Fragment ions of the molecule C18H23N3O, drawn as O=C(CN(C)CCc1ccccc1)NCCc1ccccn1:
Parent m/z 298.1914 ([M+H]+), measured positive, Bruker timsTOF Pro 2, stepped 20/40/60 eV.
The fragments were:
big peaks (over 30%) | 105.0707, 148.1129, 298.1921
mid-size peaks (5 to 30%) | 79.0552, 103.0550, 77.0396
small peaks (up to 5%) | 193.1341
